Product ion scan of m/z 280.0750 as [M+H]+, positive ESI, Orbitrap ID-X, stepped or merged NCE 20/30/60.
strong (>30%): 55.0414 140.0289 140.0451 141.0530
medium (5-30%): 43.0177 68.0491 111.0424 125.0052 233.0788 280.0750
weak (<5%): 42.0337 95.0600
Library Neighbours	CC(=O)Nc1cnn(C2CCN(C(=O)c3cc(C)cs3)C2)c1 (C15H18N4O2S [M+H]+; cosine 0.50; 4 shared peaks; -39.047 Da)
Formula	C12H13N3O3S
Fragments	141.0530 C5H7N3O2+, 140.0451 C5H6N3O2+, 140.0289 C7H8OS+
Class	Organoheterocyclic compounds > Azoles > Imidazoles
Smiles	CSc1ccc(OCc2ncc([N+](=O)[O-])n2C)cc1
Name	Fexinidazole
